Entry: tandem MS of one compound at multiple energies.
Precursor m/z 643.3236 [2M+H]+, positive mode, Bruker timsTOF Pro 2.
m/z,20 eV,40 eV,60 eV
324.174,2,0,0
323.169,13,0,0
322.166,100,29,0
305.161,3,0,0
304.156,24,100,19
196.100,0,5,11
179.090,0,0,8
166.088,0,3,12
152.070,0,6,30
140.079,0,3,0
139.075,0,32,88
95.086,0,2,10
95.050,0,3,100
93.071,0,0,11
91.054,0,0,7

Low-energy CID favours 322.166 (C17H24NO5+), whereas high-energy CID favours 95.050 (C6H7O+).
Q: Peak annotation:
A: 322.166 C17H24NO5+; 304.156 C17H22NO4+; 166.088 C9H12NO2+; 152.070 C8H10NO2+; 139.075 C8H11O2+; 95.086 C7H11+; 95.050 C6H7O+; 93.071 C7H9+
Q: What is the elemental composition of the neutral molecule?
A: C17H23NO5
Q: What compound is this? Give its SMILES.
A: Cc1ccccc1OCC(=O)NCC(C(=O)O)C1CCOCC1
Q: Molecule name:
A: 3-[2-(2-methylphenoxy)acetamido]-2-(oxan-4-yl)propanoic acid
